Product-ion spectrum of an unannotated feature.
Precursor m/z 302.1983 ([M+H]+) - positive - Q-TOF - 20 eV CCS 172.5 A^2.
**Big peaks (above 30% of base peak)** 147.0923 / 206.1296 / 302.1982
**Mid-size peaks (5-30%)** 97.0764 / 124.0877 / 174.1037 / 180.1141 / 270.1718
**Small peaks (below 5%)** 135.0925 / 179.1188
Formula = C16H23N5O
Smiles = COC1CC(c2nc(C)c(C)[nH]2)N(c2nc(C)cc(C)n2)C1
Name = 2-[(2S,4R)-2-(4,5-dimethyl-1H-imidazol-2-yl)-4-methoxypyrrolidin-1-yl]-4,6-dimethylpyrimidine
